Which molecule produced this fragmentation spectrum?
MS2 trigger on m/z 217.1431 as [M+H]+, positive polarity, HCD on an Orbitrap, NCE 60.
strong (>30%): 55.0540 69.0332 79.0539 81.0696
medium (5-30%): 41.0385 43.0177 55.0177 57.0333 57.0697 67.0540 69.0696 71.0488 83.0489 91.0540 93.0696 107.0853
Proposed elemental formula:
C11H20O4
Compound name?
Homononactinic acid
Molecular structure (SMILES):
CCC(O)CC1CCC(C(C)C(=O)O)O1
